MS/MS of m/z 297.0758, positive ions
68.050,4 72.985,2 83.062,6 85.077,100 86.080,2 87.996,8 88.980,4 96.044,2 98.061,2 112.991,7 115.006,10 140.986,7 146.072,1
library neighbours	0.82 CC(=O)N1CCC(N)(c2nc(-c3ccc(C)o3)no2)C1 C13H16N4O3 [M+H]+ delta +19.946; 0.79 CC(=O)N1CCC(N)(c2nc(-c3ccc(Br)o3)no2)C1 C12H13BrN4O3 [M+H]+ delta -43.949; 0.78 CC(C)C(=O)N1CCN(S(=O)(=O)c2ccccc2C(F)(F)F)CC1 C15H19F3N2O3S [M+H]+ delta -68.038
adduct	[M+H]+
candidate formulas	C12H13ClN4O3 (+3.1 ppm), C12H12F4O4 (+4.6 ppm), C12H13ClF4N2 (-6.1 ppm), C11H14F2O7 (-7.6 ppm), C6H13F4N4O3P (+8.1 ppm); 59 CHNOPSFCl formulas within 10 ppm
formula	C12H13ClN4O3
fragments	140.986 C5H2ClN2O+, 85.077 C4H9N2+, 83.062 C4H7N2+, 68.050 C4H6N+
smiles	c1(C2(N)CCN(C(C)=O)C2)nc(-c2ccc(Cl)o2)no1
name	1-{3-amino-3-[3-(5-chlorofuran-2-yl)-1,2,4-oxadiazol-5-yl]pyrrolidin-1-yl}ethan-1-one
instrument	Bruker timsTOF Pro 2
collision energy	60 eV
ccs	170.0
